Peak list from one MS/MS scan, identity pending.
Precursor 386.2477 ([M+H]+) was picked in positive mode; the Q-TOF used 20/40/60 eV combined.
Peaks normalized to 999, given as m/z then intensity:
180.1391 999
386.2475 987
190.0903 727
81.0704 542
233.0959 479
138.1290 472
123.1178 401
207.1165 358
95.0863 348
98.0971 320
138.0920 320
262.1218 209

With [M+H]+ as the ion type, we get M = 386.2477 - 1.0073 = 385.2404.
Of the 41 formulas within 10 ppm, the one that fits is C19H35N3O3S (+1.3 ppm, RDBE 4).
Fragment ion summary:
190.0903 C8H16NO2S+, loss of C11H20N2O
180.1391 C11H18NO+, loss of C8H18N2O2S
138.1290 C9H16N+, loss of C10H20N2O3S
123.1178 C9H15+, loss of C10H21N3O3S
98.0971 C6H12N+, loss of C13H24N2O3S
95.0863 C7H11+, loss of C12H25N3O3S
81.0704 C6H9+, loss of C13H27N3O3S
Cleavage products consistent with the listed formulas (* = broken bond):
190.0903 *CC1CCN(S(=O)(=O)CC)CC1
180.1391 *C(=O)N1CC2(CCCC2)C1C(C)C
123.1178 *C(C(C)C)C1(*)CCCC1
98.0971 *CC1CCN(*)CC1
Answer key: N-{[1-(ethanesulfonyl)piperidin-4-yl]methyl}-1-(propan-2-yl)-2-azaspiro[3.4]octane-2-carboxamide (C19H35N3O3S); SMILES CCS(=O)(=O)N1CCC(CNC(=O)N2CC3(CCCC3)C2C(C)C)CC1
